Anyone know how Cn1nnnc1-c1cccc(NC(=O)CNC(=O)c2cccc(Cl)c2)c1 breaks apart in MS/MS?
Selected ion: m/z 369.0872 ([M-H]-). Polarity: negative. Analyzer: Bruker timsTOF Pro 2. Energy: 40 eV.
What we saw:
LARGE [>30%]: [131.0494, 150.0117 [C8H5ClN-], 158.0361, 194.0014 [C9H5ClNO2-]]
MEDIUM [5-30%]: [104.0376, 117.0458 [C7H5N2-], 146.0724, 174.0789 [C8H8N5-], 312.0539]
SMALL [<5%]: [111.0012 [C6H4Cl-], 130.0293 [C8H4NO-], 132.0458 [C8H6NO-], 166.0071 [C8H5ClNO-], 229.0729]
CCS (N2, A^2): 191.8
